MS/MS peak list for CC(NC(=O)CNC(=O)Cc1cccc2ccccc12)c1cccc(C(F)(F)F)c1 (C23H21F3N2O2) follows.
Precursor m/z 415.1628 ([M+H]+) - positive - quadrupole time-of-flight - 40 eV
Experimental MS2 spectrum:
strong (>30%): 141.071 170.097 173.058 [C9H8F3+]
medium (5-30%): 75.056 [C2H7N2O+] 119.086 133.045 [C9H6F+] 153.052 153.070 [C12H9+]
weak (<5%): 169.065 [C12H9O+] 198.091 [C13H12NO+]
Collision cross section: 204.3
